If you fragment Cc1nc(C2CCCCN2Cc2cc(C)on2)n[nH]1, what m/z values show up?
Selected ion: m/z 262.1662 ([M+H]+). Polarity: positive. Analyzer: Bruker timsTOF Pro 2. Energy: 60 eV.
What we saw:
strong (>30%): 96.0815 [C6H10N+]
medium (5-30%): 80.0503 [C5H6N+] 82.0659 [C5H8N+] 96.0455 [C5H6NO+] 150.1038 [C8H12N3+] 136.0873 [C7H10N3+] 84.0563 [C3H6N3+] 94.0656 [C6H8N+]
weak (<5%): 79.0554 [C6H7+] 122.0726 [C6H8N3+] 83.0742 [C5H9N+]
